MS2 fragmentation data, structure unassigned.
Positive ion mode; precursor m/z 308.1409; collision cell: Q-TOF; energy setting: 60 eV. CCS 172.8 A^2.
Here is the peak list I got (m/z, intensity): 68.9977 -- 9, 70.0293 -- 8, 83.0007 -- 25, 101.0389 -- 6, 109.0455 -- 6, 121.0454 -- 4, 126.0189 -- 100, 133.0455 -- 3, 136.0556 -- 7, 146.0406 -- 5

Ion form [M+H]+; neutral M computed as 308.1409 - 1.0073 = 307.1336.
Considering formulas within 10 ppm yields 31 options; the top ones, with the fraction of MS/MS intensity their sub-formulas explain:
C15H18FN3O3 +1.3 ppm, 100%
C12H19F2N3O4 -2.4 ppm, 90%
C9H19FN7O2P +4.7 ppm, 92%
C8H15F2N9O2 +6.3 ppm, 97%
Result: C15H18FN3O3 explains the most MS/MS signal at +1.3 ppm, RDBE 8.
Sub-formulas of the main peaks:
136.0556 C8H7FN+, loss of C7H12N2O3
126.0189 C5H4NO3+, loss of C10H15FN2
83.0007 C3HNO2+, loss of C12H18FN2O
70.0293 C3H4NO+, loss of C12H15FN2O2
68.9977 C3HO2+, loss of C12H18FN3O
Annotated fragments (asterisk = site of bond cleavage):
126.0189 *C(=O)c1cc(OC)no1
83.0007 *Oc1cc(*)on1
70.0293 *c1cc(*)on1
This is N-[2-(dimethylamino)-2-(3-fluorophenyl)ethyl]-3-methoxy-1,2-oxazole-5-carboxamide (C15H18FN3O3): COc1cc(C(=O)NCC(c2cccc(F)c2)N(C)C)on1
